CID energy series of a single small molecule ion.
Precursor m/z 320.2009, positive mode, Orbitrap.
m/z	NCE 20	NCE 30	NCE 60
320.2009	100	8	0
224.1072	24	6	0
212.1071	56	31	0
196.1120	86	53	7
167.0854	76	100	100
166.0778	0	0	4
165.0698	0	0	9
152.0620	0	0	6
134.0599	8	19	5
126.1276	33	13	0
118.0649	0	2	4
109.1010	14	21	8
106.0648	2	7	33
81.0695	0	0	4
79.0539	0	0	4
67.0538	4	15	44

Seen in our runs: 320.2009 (C22H26NO+) tops the low-energy scan, 167.0854 (C13H11+) tops the high-energy scan.
1. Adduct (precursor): [M+H]+
2. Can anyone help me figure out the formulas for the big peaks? 224.1072 C15H14NO+, 212.1071 C14H14NO+, 196.1120 C14H14N+, 167.0854 C13H11+, 134.0599 C8H8NO+, 126.1276 C8H16N+, 109.1010 C8H13+, 106.0648 C7H8N+
3. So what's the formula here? C22H25NO
4. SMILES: O=C(NCCC1=CCCCC1)C(c1ccccc1)c1ccccc1
